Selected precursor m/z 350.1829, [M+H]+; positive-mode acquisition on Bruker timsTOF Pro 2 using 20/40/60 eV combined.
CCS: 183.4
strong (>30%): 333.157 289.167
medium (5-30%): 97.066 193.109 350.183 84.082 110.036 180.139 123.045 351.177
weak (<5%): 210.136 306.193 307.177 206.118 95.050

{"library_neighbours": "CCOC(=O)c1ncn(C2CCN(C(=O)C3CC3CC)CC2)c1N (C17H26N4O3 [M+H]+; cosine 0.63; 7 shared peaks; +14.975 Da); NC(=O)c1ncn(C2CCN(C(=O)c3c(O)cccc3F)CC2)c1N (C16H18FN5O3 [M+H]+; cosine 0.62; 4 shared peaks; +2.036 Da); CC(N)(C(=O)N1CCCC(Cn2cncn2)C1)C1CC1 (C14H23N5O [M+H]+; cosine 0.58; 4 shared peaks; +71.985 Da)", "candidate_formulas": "C16H29ClFN3S (+0.4 ppm), C16H23N5O4 (+1.8 ppm), C14H22F3N5O2 (+8.8 ppm); 33 CHNOPSFCl formulas within 10 ppm", "formula": "C16H23N5O4", "fragments": "333.157 C16H21N4O4+; 289.167 C15H21N4O2+; 193.109 C9H13N4O+; 97.066 C6H9O+; 84.082 C5H10N+", "smiles": "CC1(C)CC1(C(=O)O)C(=O)N1CCC(n2cnc(C(N)=O)c2N)CC1", "name": "1-[4-(5-amino-4-carbamoyl-1H-imidazol-1-yl)piperidine-1-carbonyl]-2,2-dimethylcyclopropane-1-carboxylic acid"}
